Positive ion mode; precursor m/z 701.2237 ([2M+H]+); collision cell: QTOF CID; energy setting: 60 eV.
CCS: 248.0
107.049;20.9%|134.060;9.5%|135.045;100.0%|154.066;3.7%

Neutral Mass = 350.1078
Formula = C17H16F2N2O4
Smiles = c1c(CNC(=O)NCc2ccccc2OC(F)F)ccc2c1OCO2
